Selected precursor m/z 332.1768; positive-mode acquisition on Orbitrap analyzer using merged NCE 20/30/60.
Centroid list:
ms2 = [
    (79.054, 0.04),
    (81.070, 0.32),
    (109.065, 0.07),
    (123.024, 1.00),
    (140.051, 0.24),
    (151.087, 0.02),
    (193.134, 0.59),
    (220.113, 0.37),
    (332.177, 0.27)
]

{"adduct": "[M+H]+", "formula": "C18H22FN3O2", "smiles": "Fc1ccccc1C(=O)NC1(c2nc(C(C)C)no2)CCCCC1", "name": "2-FLUORO-N-{1-[3-(PROPAN-2-YL)-1,2,4-OXADIAZOL-5-YL]CYCLOHEXYL}BENZAMIDE"}
